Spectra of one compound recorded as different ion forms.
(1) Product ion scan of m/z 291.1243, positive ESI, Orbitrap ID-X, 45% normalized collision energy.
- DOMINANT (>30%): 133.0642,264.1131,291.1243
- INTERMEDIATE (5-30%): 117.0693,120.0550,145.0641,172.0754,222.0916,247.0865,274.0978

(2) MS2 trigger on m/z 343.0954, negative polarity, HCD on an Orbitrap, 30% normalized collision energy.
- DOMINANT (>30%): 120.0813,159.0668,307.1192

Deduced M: 308.1276 from 291.1243 as [M+H-H2O]+; 308.1260 from 343.0954 as [M+Cl]-.
- What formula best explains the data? C17H16N4O2
- What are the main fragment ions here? from the [M+H-H2O]+ precursor, 274.0978 C17H12N3O+, 264.1131 C16H14N3O+, 145.0641 C10H9O+, 133.0642 C9H9O+, 117.0693 C9H9+
- Structure, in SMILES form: OC(CNc1ncnc2ncccc12)c1ccc2c(c1)CCO2
